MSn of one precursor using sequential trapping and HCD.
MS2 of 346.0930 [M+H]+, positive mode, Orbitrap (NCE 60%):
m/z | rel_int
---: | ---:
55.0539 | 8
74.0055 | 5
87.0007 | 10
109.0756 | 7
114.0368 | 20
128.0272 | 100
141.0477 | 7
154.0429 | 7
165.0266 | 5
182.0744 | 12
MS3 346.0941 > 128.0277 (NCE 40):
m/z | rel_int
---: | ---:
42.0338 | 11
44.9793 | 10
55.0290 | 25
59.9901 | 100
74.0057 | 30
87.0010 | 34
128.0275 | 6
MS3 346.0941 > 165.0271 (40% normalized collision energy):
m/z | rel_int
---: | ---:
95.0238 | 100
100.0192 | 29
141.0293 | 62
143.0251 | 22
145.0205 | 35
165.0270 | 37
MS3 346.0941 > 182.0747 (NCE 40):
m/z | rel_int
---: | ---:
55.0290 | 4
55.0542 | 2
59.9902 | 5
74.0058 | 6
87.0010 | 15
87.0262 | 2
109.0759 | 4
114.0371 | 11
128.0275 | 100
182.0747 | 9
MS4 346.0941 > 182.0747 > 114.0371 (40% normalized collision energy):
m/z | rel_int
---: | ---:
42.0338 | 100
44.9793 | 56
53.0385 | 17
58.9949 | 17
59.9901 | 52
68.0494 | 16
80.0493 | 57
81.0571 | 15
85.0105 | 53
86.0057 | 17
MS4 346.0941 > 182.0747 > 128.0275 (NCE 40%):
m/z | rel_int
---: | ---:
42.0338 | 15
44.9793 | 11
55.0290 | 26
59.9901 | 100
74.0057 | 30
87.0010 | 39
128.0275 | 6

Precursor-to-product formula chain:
C13H15F3N5OS+ -(C9H9F3N2O)-> C4H6N3S+
C13H15F3N5OS+ -(C8H11N3S)-> C5H4F3N2O+
C13H15F3N5OS+ -(C5H3F3N2O)-> C8H12N3S+ -(C4H6)-> C4H6N3S+
Formula: C13H14F3N5OS
Smiles: Cc1nsc(N2CCC(Oc3nccc(C(F)(F)F)n3)CC2)n1
